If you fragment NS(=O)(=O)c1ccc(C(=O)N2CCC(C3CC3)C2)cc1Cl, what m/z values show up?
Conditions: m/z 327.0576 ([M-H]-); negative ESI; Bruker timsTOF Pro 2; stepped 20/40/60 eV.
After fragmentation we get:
```text
327.059 (1.00) C14H16ClN2O3S-
263.097 (0.48)
227.119 (0.20)
77.966 (0.08) NO2S-
89.027 (0.05) C6H3N-
185.072 (0.04)
145.040 (0.03)
117.022 (0.03)
90.035 (0.02) C6H4N-
```
CCS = 184.1
